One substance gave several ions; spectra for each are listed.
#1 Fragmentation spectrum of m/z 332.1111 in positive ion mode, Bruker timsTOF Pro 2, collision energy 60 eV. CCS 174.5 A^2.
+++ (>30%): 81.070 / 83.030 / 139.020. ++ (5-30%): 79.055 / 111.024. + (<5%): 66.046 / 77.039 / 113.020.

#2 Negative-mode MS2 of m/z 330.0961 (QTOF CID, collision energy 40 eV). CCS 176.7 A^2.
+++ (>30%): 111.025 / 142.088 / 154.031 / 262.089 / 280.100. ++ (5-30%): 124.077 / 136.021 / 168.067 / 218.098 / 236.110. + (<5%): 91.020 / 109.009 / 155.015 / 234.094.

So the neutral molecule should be 331.1038 from 332.1111 as [M+H]+; 331.1034 from 330.0961 as [M-H]-.
Which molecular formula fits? C15H16F3NO4. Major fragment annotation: from the [M-H]- precursor, 280.100 C14H15FNO4-; 262.089 C14H13FNO3-; 154.031 C7H5FNO2-; 142.088 C7H12NO2-; 111.025 C6H4FO-. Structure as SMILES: c1(OC(F)F)cc(F)ccc1C(=O)NC1CCC(C(=O)O)CC1.
